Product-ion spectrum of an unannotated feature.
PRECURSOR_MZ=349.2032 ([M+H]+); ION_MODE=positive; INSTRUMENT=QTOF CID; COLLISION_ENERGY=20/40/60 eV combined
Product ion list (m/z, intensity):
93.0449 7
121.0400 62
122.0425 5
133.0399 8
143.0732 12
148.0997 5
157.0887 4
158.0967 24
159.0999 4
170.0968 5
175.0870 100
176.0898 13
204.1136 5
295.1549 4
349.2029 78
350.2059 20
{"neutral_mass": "348.1950", "precursor_ion": "C21H25N4O+", "fragments": "175.0870 C10H11N2O+, 158.0967 C11H12N+, 143.0732 C10H9N+, 133.0399 C7H5N2O+, 121.0400 C6H5N2O+", "formula": "C21H24N4O", "rdbe": "12", "groups": "amide; benzene ring; pyridine; indole", "smiles": "Cc1ccc2[nH]cc(CCNC(=O)c3ccc(NCC4CC4)nc3)c2c1"}
